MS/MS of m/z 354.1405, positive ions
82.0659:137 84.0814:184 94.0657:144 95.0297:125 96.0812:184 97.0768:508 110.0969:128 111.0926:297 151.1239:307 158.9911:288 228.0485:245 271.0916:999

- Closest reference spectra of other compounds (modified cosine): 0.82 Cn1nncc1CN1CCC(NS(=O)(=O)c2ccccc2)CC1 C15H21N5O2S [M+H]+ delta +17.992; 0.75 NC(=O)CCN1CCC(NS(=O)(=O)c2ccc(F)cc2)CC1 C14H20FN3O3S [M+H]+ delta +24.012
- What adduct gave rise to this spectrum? [M+H]+
- Which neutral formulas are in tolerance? C14H27NO5S2 (+0.4 ppm), C15H20FN5O2S (+3.0 ppm), C13H22F2N3O4P (+4.6 ppm), C17H23NO5S (+10.0 ppm); 68 CHNOPSFCl formulas within 10 ppm
- Proposed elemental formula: C15H20FN5O2S
- Annotate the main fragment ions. 271.0916 C12H16FN2O2S+, 111.0926 C6H11N2+, 97.0768 C5H9N2+
- What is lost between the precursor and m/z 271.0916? C3H5N3
- Molecular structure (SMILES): n1nn(C)cc1CN1CCC(NS(=O)(=O)c2ccc(F)cc2)CC1
- MS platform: Bruker timsTOF Pro 2
- CE: 40 eV
- Collision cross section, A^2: 185.4
